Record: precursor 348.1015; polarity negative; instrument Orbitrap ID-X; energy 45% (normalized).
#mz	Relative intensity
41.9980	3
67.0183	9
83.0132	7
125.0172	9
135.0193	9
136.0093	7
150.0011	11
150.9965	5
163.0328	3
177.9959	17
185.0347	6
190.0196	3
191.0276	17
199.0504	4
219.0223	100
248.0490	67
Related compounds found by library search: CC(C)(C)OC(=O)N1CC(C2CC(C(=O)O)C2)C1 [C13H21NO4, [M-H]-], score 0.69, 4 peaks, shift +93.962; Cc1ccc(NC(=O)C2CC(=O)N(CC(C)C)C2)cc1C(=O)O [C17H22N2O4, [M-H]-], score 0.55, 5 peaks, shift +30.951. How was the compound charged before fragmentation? [M-H]-. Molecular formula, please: C16H19N3O4S. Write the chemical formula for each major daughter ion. 248.0490 C11H10N3O2S-, 219.0223 C10H7N2O2S-, 191.0276 C9H7N2OS-, 177.9959 C8H4NO2S-, 150.0011 C7H4NOS-, 136.0093 C6H4N2S-, 125.0172 C5H5N2S-, 67.0183 C4H3O-. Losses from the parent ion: C5H8O2 (a Boc group, as isobutene + CO2) to 248.0490. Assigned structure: CC(C)(C)OC(=O)N1CCc2nc(NC(=O)c3ccoc3)sc2C1.
